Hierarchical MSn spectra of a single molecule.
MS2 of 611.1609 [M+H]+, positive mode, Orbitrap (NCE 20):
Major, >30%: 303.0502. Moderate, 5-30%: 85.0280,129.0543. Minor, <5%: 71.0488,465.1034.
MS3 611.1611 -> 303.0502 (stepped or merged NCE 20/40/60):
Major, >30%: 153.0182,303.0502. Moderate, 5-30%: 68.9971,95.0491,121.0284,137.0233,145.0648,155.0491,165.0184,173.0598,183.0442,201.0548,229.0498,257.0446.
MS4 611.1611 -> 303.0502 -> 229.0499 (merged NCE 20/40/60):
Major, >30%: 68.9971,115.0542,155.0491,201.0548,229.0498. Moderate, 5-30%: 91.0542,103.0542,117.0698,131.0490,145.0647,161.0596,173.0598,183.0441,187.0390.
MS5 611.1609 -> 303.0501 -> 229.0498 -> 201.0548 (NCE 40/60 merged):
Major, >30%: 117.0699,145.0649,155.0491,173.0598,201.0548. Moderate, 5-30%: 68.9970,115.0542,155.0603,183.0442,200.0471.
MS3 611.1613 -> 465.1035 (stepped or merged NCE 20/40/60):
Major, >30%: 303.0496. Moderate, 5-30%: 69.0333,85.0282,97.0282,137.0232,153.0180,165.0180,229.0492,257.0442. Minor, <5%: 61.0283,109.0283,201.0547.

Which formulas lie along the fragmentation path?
C27H31O16+ -(C12H20O9)-> C15H11O7+
C27H31O16+ -(C6H10O4)-> C21H21O12+
Question: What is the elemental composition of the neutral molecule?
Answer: C27H30O16
Question: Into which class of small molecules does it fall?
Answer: Phenylpropanoids and polyketides > Flavonoids > Flavonoid glycosides
Question: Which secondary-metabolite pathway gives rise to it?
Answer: Shikimates and Phenylpropanoids / Flavonoids
Question: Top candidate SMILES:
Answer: OC1C(Oc2c(-c3ccc(O)c(O)c3)oc3cc(O)cc(O)c3c2=O)OC(COC2OC(C)C(O)C(O)C2O)C(O)C1O
